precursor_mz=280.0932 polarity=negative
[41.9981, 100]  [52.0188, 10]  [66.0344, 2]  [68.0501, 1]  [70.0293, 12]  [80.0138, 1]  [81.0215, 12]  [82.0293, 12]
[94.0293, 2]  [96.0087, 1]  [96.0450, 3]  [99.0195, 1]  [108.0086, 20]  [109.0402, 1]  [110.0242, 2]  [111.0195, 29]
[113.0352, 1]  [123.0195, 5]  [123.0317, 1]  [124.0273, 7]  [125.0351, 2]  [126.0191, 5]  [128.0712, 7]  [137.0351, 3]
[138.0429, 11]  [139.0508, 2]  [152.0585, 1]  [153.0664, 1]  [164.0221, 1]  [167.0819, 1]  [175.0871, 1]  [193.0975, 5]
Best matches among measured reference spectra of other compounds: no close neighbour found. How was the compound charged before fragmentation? [M-H]-. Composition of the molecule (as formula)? C12H15N3O5. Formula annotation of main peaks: 111.0195 C4H3N2O2-; 108.0086 C5H2NO2-; 41.9981 CNO-. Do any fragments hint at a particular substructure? 41.9981 = cyanate. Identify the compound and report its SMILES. O=C(Cn1ccc(=O)[nH]c1=O)N(CC(=O)O)CC1CC1. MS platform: Orbitrap ID-X. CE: NCE 60%.
